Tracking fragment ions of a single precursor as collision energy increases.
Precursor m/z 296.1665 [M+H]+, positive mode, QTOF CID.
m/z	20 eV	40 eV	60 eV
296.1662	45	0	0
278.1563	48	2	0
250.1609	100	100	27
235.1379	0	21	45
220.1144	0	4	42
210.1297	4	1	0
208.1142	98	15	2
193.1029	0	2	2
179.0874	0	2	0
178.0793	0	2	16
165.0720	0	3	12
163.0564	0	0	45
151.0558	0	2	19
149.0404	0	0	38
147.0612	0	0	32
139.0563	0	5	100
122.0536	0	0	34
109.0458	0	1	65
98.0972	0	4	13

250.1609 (C15H21FNO+) is most intense at low collision energy but is overtaken by 139.0563 (C8H8FO+) at high collision energy.
- Note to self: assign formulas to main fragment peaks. 278.1563 C16H21FNO2+; 250.1609 C15H21FNO+; 235.1379 C14H18FNO+; 220.1144 C13H15FNO+; 208.1142 C12H15FNO+; 178.0793 C11H11FO+; 165.0720 C10H10FO+; 163.0564 C10H8FO+
- Top-ranked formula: C16H22FNO3
- In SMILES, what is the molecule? COc1cccc(C2CCN(C(=O)C(C)(C)O)CC2)c1F
